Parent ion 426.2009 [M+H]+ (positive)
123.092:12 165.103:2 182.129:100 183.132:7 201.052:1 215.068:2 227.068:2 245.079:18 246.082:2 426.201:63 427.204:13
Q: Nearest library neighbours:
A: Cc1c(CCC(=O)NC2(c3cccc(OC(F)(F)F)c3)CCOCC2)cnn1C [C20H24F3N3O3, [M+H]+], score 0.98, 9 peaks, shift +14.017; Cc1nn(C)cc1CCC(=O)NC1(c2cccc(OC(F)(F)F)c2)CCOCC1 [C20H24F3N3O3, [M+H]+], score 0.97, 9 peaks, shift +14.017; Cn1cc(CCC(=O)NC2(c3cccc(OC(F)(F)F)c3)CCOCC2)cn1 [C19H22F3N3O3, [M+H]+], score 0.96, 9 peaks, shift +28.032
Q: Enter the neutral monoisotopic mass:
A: 425.1926
Q: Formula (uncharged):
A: C21H26F3N3O3
Q: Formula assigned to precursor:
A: C21H27F3N3O3+
Q: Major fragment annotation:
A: 245.079 C12H12F3O2+, 182.129 C9H16N3O+, 123.092 C7H11N2+
Q: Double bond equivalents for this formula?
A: 9
Q: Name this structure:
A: 3-(3,5-dimethyl-1H-pyrazol-4-yl)-N-{4-[3-(trifluoromethoxy)phenyl]oxan-4-yl}butanamide
Q: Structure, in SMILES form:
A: Cc1n[nH]c(C)c1C(C)CC(=O)NC1(c2cccc(OC(F)(F)F)c2)CCOCC1
Q: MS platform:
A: Bruker timsTOF Pro 2
Q: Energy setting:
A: 20 eV
Q: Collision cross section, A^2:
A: 191.3
